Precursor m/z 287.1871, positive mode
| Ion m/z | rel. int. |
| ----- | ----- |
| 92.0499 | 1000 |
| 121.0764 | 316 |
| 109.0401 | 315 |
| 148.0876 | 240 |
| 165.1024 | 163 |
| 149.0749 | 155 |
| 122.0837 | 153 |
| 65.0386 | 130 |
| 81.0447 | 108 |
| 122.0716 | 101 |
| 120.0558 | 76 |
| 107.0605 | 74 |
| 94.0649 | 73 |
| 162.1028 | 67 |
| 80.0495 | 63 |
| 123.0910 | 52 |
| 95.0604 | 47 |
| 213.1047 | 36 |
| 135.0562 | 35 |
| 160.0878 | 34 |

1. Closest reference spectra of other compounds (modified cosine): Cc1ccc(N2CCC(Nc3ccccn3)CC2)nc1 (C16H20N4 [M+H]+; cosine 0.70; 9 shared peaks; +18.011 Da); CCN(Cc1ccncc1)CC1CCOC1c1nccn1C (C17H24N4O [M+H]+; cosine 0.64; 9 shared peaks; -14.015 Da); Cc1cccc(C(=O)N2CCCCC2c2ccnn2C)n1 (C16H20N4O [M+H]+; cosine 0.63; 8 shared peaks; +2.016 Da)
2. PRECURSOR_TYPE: [M+H]+
3. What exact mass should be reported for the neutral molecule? 286.1794
4. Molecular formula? C16H22N4O
5. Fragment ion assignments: 165.1024 C9H13N2O+, 148.0876 C8H10N3+, 122.0837 C7H10N2+, 122.0716 C6H8N3+, 121.0764 C7H9N2+, 109.0401 C5H5N2O+, 92.0499 C6H6N+, 81.0447 C4H5N2+
6. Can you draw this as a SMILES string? CN(C(=O)c1cc(C(C)(C)C)nn1C)c1ncccc1C
7. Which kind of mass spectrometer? Bruker timsTOF Pro 2
8. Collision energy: 60 eV
9. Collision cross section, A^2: 168.0
